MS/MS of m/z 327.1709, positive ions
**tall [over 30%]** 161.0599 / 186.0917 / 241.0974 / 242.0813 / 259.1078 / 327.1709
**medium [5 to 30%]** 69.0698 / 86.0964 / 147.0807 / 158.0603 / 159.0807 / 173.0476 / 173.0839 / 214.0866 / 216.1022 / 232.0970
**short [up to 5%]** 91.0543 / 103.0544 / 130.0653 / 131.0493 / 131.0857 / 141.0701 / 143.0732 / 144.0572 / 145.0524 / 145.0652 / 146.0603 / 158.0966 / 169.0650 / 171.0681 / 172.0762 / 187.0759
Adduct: [M+H]+
Neutral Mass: 326.1630
Candidate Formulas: C19H22N2O3 (+1.8 ppm), C16H29ClF2S (-3.2 ppm), C18H27ClO3 (-3.8 ppm); 19 CHNOPSFCl formulas within 5 ppm
Formula: C19H22N2O3
Smiles: CC1Cc2cc(-c3cc(CC(=O)NC4CCCC4)no3)ccc2O1
Instrument: Orbitrap ID-X
Collision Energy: stepped or merged NCE 20/30/60
